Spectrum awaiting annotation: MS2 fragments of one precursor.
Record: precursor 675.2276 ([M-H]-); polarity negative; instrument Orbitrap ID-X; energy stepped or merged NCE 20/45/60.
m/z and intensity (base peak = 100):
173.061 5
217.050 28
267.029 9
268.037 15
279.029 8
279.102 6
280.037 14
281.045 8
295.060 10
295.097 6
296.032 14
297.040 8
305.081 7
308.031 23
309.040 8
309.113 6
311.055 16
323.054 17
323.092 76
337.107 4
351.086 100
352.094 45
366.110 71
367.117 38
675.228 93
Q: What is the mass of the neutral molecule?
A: 676.2367
Q: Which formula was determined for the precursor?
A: C33H39O15-
Q: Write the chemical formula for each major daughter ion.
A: 367.117 C21H19O6-, 366.110 C21H18O6-, 352.094 C20H16O6-, 351.086 C20H15O6-, 323.092 C19H15O5-
Q: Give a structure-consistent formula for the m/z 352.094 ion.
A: C20H16O6-
Q: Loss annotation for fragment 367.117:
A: C12H20O9
Q: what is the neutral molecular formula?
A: C33H40O15
Q: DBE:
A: 14
Q: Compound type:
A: Flavonoid glycosides
Q: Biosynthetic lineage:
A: Shikimates and Phenylpropanoids / Flavonoids
Q: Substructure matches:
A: phenol, alcohol, methoxy, glycoside, benzene ring, prenyl
Q: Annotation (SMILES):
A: C1(OC2C(Oc3c(-c4ccc(OC)cc4)oc4c(CC=C(C)C)c(O)cc(O)c4c3=O)OC(C)C(O)C2O)OC(CO)C(O)C(O)C1O
Q: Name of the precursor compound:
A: Sagittatoside A
